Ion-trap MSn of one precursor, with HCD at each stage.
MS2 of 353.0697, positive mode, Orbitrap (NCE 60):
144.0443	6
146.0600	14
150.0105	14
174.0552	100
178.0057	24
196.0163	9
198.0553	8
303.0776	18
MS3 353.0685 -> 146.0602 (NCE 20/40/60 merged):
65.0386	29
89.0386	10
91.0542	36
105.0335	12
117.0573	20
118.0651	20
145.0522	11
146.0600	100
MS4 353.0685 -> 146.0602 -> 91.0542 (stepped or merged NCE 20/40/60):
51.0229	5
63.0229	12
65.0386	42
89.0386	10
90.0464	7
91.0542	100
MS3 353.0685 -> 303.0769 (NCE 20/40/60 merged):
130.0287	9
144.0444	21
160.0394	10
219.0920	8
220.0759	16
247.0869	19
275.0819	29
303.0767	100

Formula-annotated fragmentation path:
C19H14ClN2O3+ -(C10H6ClNO2)-> C9H8NO+ -(C2HNO)-> C7H7+
C19H14ClN2O3+ -(CH3Cl)-> C18H11N2O3+
ADDUCT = [M+H]+
FORMULA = C19H13ClN2O3
NAME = Antifungal agent 1
SMILES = Cn1c2c(c3cc(O)ccc31)C(=O)C(Nc1ccc(Cl)cc1)=CC2=O
